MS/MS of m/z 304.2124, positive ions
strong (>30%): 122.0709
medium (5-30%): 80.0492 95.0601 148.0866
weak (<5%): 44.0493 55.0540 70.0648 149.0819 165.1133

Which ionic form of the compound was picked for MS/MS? [M+H]+
Elemental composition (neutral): C16H25N5O
Instrument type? Orbitrap ID-X
CE: NCE 60%
